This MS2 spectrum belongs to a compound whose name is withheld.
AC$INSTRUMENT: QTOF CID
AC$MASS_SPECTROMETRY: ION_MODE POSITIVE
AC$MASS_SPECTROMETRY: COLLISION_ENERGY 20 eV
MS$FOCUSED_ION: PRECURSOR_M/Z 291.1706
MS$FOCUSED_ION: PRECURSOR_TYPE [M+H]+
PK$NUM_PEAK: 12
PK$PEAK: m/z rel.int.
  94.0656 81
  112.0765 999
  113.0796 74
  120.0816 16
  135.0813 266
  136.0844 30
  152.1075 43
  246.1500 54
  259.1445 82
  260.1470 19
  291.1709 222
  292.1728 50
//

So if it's [M+H]+, the molecule itself is 291.1706 - 1.0073 = 290.1633 Da.
Entry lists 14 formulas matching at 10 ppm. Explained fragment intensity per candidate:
C16H22N2O3 +1.0 ppm, 92%
C9H22N8OS -1.4 ppm, 90%
C10H23N6O2P +4.5 ppm, 92%
C9H19FN8O2 +6.3 ppm, 92%
Candidate C16H22N2O3 preferred (+1.0 ppm, RDBE 7); candidates such as C10H23N6O2P achieve the same coverage only with more heteroatom kinds.
Peak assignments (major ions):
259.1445 C15H19N2O2+, loss of methanol (CH4O)
246.1500 C15H20NO2+, loss of formamide (or NH3 + CO) (CH3NO)
152.1075 C9H14NO+, loss of C7H9NO2
135.0813 C9H11O+, loss of C7H12N2O2
112.0765 C6H10NO+, loss of C10H13NO2
94.0656 C6H8N+, loss of C10H15NO3
Q: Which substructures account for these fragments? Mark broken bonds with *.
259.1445 *Cc1ccc(CNC(=O)C2CC3OCCC3N2)cc1
152.1075 *NCc1ccc(COC)cc1
135.0813 *Cc1ccc(COC)cc1
112.0765 *C1CC2OCCC2N1
Compound: COCc1ccc(CNC(=O)C2CC3OCCC3N2)cc1; Formula: C16H22N2O3
This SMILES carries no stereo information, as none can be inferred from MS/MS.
